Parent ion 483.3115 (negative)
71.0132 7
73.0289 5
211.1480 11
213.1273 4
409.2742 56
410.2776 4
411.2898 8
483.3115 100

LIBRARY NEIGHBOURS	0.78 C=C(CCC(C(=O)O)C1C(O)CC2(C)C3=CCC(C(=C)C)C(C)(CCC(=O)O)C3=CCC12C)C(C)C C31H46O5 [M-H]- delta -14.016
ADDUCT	[M-H]-
CANDIDATE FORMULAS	C30H44O5 (-0.2 ppm), C24H37FN10 (+0.2 ppm), C25H45ClN4O3 (+1.6 ppm), C25H47F3O3S (-2.1 ppm); 42 CHNOPSFCl formulas within 5 ppm
FORMULA	C30H44O5
FRAGMENTS	411.2898 C27H39O3-; 409.2742 C27H37O3-; 213.1273 C15H17O-; 211.1480 C16H19-; 73.0289 C3H5O2-; 71.0132 C3H3O2-
CLASS	Lipids and lipid-like molecules > Prenol lipids
NAME	Poricoic acid B
SMILES	C=C(C)C1CC=C2C(=CCC3(C)C(C(CCC=C(C)C)C(=O)O)C(O)CC23C)C1(C)CCC(=O)O
INSTRUMENT	Orbitrap ID-X
COLLISION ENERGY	merged NCE 20/45/60
